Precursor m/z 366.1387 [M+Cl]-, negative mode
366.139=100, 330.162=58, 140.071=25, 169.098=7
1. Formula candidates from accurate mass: C18H22FN3O2 (-0.9 ppm), C9H24F2N7O2P (-1.3 ppm), C13H25F4N3S (-3.7 ppm); 17 CHNOPSFCl formulas within 5 ppm
2. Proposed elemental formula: C18H22FN3O2
3. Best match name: 1-[2-(5-fluoro-1H-indol-3-yl)ethyl]-5-oxo-N-(propan-2-yl)pyrrolidine-3-carboxamide
4. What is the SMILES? CC(C)NC(=O)C1CC(=O)N(CCc2c[nH]c3ccc(F)cc23)C1
5. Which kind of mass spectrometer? Orbitrap ID-X
6. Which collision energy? merged NCE 15/20/60
